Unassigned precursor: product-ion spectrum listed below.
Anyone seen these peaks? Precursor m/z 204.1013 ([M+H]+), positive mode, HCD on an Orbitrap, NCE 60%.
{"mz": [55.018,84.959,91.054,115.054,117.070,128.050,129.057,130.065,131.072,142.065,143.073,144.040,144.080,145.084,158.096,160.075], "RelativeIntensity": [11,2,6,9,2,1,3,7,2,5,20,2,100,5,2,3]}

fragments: 144.080 C10H10N+; 143.073 C10H9N+; 130.065 C9H8N+; 115.054 C9H7+; 55.018 C3H3O+
formula: C12H13NO2
groups: carboxylic acid, benzene ring, indole
smiles: O=C(O)CCc1c[nH]c2c(C)cccc12
name: 3-(7-methyl-1h-indol-3-yl)propanoic acid
